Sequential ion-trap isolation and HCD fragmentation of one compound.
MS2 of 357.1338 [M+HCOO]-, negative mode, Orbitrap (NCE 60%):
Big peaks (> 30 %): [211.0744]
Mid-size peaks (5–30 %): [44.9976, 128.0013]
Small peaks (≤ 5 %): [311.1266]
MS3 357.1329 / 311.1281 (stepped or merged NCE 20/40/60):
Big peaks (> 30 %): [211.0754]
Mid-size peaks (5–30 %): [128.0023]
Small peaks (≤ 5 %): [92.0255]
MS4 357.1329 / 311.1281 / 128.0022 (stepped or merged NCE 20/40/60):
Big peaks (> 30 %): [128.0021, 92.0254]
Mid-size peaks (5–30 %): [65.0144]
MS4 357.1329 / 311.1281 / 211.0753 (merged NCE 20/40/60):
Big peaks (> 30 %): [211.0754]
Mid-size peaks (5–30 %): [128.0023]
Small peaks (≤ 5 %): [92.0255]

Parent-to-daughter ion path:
C15H22ClN4O4-, minus CH2O2 gives C14H20ClN4O2-, minus C10H17NO2 gives C4H3ClN3-
C15H22ClN4O4-, minus CH2O2 gives C14H20ClN4O2-, minus C5H8O2 gives C9H12ClN4-
1. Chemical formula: C14H21ClN4O2
2. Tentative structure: c1nc(Cl)cc(NC2CCN(C(=O)OC(C)(C)C)CC2)n1
